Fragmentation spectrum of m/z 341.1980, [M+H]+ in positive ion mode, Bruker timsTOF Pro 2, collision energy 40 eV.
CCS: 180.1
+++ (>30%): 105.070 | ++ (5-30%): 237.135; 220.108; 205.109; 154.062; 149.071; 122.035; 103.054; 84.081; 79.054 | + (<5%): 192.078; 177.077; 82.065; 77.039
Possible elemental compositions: C19H24N4O2 (+2.3 ppm), C13H26F2N4O4 (-4.4 ppm), C14H24F4N4O (+6.2 ppm), C9H28N10S2 (-9.6 ppm); 37 CHNOPSFCl formulas within 10 ppm
Formula: C19H24N4O2
Diagnostic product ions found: 84.081 = tetrahydropyridinium (piperidine type); 77.039 = phenyl
Give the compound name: methyl 6-{[1-(1-phenylethyl)piperidin-4-yl]amino}pyridazine-3-carboxylate
Compound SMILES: COC(=O)c1ccc(NC2CCN(C(C)c3ccccc3)CC2)nn1
